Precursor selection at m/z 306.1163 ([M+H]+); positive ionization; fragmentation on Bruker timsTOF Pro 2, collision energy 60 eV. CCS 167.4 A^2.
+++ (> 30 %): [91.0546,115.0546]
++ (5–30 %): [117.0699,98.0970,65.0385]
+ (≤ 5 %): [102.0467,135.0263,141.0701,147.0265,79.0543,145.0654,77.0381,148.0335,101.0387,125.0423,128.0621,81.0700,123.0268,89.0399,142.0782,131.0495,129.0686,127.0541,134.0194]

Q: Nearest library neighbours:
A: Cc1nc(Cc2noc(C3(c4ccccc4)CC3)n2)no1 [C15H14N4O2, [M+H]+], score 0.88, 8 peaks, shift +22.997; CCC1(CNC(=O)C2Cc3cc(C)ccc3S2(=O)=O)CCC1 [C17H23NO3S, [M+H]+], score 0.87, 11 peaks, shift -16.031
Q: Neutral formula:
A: C16H19NO3S
Q: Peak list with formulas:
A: 117.0699 C9H9+, 115.0546 C9H7+, 98.0970 C6H12N+, 91.0546 C7H7+, 65.0385 C5H5+
Q: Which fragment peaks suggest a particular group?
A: 91.0546 = benzyl/tropylium; 77.0381 = phenyl
Q: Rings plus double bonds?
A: 8
Q: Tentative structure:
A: C=CCN(C(=O)C1Cc2cc(C)ccc2S1(=O)=O)C1CC1
